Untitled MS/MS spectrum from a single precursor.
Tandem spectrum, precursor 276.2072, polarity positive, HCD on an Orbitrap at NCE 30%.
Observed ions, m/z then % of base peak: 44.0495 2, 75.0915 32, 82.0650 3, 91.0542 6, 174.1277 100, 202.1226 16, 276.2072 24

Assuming [M+H]+, subtracting the adduct gives 276.2072 - 1.0073 = 275.1999 Da for the neutral.
The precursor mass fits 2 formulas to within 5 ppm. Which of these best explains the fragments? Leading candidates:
C16H25N3O +0.6 ppm, 100%
C13H26FN3O2 -3.6 ppm, 23%
Formula C16H25N3O matches the most product ion signal (+0.6 ppm, 6 rings plus double bonds).
Annotated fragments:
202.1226 C13H16NO+, loss of C3H10N2
174.1277 C12H16N+, loss of C4H10N2O
91.0542 C7H7+, loss of C9H19N3O; benzyl/tropylium
82.0650 C5H8N+, loss of C11H18N2O
75.0915 C3H11N2+, loss of C13H15NO
Bond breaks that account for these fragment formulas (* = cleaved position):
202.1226 *C(=O)C1(Cc2ccccc2)CCCNC1
174.1277 *C1(Cc2ccccc2)CCCNC1
91.0542 *Cc1ccccc1
82.0650 *C1(*)CCCNC1
Annotation: CN(C)N(C)C(=O)C1(Cc2ccccc2)CCCNC1, C16H25N3O
